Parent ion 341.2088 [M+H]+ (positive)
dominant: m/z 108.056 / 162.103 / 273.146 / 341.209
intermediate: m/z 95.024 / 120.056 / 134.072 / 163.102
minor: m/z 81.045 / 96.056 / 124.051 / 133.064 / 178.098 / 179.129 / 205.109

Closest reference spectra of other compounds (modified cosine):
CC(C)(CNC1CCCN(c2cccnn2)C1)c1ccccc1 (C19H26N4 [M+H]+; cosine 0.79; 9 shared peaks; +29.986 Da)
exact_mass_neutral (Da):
340.2012
Elemental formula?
C18H24N6O
Interpreted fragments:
273.146 C13H17N6O+, 179.129 C9H15N4+, 162.103 C9H12N3+, 134.072 C7H8N3+, 120.056 C6H6N3+, 108.056 C5H6N3+, 95.024 C4H3N2O+, 81.045 C4H5N2+
Which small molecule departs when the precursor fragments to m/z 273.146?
C5H8
Enter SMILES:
c1(C(=O)NCC2CCCN2c2cccnn2)ccnn1C1CCCC1
Which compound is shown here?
1-cyclopentyl-N-{[1-(pyridazin-3-yl)pyrrolidin-2-yl]methyl}-1H-pyrazole-5-carboxamide
Instrument:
Bruker timsTOF Pro 2
Which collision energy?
20/40/60 eV combined
Collision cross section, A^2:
186.9
